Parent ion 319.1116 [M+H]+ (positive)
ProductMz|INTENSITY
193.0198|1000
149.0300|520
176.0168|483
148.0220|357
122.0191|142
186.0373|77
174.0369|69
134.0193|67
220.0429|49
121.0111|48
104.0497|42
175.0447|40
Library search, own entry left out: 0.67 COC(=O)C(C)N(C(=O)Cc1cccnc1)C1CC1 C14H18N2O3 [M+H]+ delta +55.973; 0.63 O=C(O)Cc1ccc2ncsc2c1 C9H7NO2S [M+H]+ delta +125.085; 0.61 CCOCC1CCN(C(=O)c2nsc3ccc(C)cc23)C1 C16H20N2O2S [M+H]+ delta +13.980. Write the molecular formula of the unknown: C16H18N2O3S. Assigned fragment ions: 220.0429 C11H10NO2S+, 193.0198 C9H7NO2S+, 186.0373 C11H8NS+, 176.0168 C9H6NOS+, 174.0369 C10H8NS+, 149.0300 C8H7NS+, 148.0220 C8H6NS+, 134.0193 C8H6S+. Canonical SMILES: CCOC(=O)c1cc2cc(NC3CCN(C)C3=O)ccc2s1. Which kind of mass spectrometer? Bruker timsTOF Pro 2. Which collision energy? 60 eV. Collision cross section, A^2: 180.5.
